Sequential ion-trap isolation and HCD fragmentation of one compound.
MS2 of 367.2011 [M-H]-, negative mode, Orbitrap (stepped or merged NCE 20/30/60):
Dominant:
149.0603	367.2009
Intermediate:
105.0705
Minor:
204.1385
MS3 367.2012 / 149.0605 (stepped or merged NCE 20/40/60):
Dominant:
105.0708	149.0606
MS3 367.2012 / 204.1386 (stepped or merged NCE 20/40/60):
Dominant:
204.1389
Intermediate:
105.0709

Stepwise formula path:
C22H27N2O3-, minus C13H18N2O gives C9H9O2-
C22H27N2O3-, minus C9H9NO2 gives C13H18NO-
Question: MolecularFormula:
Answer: C22H28N2O3
Question: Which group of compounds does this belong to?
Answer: Benzenoids > Benzene and substituted derivatives > Benzoic acids and derivatives
Question: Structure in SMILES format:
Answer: COc1cccc(C(=O)NN(C(=O)c2cc(C)cc(C)c2)C(C)(C)C)c1C
Question: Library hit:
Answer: Methoxyfenozide
